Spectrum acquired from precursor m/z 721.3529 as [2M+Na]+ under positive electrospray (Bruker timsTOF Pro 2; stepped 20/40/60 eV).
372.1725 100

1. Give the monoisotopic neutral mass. 349.1824
2. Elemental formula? C18H27N3O2S
3. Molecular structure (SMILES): NC(=O)CC1CCCN(C(=O)NCC2(c3cccs3)CCCC2)C1
